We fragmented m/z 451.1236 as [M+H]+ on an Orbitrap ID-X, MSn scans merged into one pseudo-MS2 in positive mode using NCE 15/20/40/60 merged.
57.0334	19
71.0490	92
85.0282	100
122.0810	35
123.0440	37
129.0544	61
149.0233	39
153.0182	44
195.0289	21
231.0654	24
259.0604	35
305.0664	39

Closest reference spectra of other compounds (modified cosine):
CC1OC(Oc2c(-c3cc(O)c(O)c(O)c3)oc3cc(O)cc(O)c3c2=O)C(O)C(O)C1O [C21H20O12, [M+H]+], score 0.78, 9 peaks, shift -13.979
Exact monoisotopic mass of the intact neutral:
450.1162
Formulas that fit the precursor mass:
C21H22O11 (+0.2 ppm), C13H23ClF3N6O4P (+0.9 ppm), C10H24ClF5N8S2 (-2.4 ppm), C21H24FN2O4PS (-3.4 ppm); 162 CHNOPSFCl formulas within 5 ppm
Suggest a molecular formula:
C21H22O11
Which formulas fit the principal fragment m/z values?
305.0664 C15H13O7+, 259.0604 C14H11O5+, 153.0182 C7H5O4+, 149.0233 C8H5O3+, 129.0544 C6H9O3+, 123.0440 C7H7O2+, 85.0282 C4H5O2+, 71.0490 C4H7O+
What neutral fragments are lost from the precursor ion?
C6H10O4 (an anhydro-deoxyhexose) to 305.0664
Which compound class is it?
Flavonoid glycosides
Natural-product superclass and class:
Shikimates and Phenylpropanoids / Flavonoids / Dihydroflavonols
Please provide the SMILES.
C1(O)C(O)C(C)OC(OC2C(=O)c3c(O)cc(O)cc3OC2c2ccc(O)c(O)c2)C1O
What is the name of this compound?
Astilbin
